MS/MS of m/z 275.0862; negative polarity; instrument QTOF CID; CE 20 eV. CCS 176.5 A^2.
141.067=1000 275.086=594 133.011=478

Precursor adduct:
[M-H]-
What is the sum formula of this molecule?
C14H16N2O2S
Proposed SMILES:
CC(C)(CNC(=O)c1cc2ccccc2s1)C(N)=O
